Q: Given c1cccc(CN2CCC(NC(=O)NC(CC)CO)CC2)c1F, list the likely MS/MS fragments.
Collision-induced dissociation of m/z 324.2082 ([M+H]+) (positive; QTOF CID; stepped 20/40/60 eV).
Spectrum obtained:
83.0303 <5>, 109.0456 <100>, 192.1191 <41>, 209.1455 <19>, 235.1250 <45>, 324.2087 <67>
